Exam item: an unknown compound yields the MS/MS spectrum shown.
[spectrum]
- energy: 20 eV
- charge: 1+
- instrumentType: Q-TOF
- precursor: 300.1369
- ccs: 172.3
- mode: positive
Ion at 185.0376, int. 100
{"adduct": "[M+H]+", "neutral_mass": "299.1288", "precursor_ion": "C15H23ClNO3+", "formula": "C15H22ClNO3", "groups": "methoxy; secondary amine; benzene ring; aryl chloride", "smiles": "COc1cc(CNC(C)C2CCCO2)cc(Cl)c1OC", "name": "[(3-chloro-4,5-dimethoxyphenyl)methyl][1-(oxolan-2-yl)ethyl]amine"}
